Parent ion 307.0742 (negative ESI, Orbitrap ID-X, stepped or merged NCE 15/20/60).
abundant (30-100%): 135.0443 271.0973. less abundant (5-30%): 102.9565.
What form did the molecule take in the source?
[M+Cl]-
What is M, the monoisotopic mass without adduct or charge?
272.1049
Elemental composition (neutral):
C16H16O4
Formula, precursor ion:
C16H16ClO4-
Fragment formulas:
271.0973 C16H15O4-
Compound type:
Phenylpropanoids and polyketides / Linear 1,3-diarylpropanoids
What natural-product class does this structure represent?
Shikimates and Phenylpropanoids; Flavonoids; Chalcones
Annotated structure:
COc1cc(O)ccc1CCC(=O)c1ccc(O)cc1
Assigned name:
Loureirin C
Natural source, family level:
Asparagaceae
